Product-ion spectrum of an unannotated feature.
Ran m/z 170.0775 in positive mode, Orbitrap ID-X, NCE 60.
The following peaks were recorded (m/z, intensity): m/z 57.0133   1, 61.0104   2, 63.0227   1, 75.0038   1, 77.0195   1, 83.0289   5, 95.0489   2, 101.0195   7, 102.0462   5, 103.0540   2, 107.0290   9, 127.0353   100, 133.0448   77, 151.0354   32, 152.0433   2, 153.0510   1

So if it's [M+H]+, the molecule itself is 170.0775 - 1.0073 = 169.0702 Da.
C9H9F2N is the only composition matching at 5 ppm (delta -0.5 ppm, RDBE 5).
Which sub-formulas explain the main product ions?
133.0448 C9H6F+, loss of FH4N
127.0353 C7H5F2+, loss of C2H5N
107.0290 C7H4F+, loss of C2H6FN
102.0462 C8H6+, loss of CH4F2N
Suggested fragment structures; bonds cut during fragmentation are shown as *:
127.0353 *C(*)c1ccc(F)c(F)c1
Assigned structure c1(C2CC2N)ccc(F)c(F)c1; molecular formula C9H9F2N.
